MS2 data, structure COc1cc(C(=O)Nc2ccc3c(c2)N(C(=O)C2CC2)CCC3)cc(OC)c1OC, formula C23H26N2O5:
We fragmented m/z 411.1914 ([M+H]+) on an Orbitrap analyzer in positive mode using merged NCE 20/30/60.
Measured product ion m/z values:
152.047 (0.101)[C8H8O3+] 154.062 (0.240)[C8H10O3+] 169.005 (0.147) 169.086 (0.137)[C9H13O3+] 195.065 (0.668)[C10H11O4+] 243.112 (0.374)[C14H15N2O2+] 343.165 (0.164)[C19H23N2O4+] 411.191 (1.000)[C23H27N2O5+]
